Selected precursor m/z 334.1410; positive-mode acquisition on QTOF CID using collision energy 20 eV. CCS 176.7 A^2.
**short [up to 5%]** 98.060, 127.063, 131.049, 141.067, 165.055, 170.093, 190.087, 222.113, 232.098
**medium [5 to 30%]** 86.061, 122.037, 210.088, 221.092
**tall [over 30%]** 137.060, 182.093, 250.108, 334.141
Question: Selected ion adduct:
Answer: [M+H]+
Question: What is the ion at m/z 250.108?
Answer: C13H16NO4+
Question: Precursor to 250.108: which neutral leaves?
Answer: C3H4N2O
Question: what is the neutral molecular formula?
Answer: C16H19N3O5
Question: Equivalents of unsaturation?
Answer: 9
Question: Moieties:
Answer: amide; methoxy; benzene ring; morpholine
Question: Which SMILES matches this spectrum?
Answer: C1(c2nc(C)no2)COCCN1C(=O)COc1ccccc1OC
